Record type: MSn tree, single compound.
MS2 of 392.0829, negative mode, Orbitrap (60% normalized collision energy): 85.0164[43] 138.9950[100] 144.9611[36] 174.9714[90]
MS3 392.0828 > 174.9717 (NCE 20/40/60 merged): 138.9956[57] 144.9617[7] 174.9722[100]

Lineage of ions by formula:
C20H20Cl2NO3- -(C13H15NO2)-> C7H5Cl2O-
{"adduct": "[M-H]-", "formula": "C20H21Cl2NO3", "smiles": "O=C(NCC1(c2ccccc2)CCOCC1)C(O)c1cc(Cl)cc(Cl)c1"}
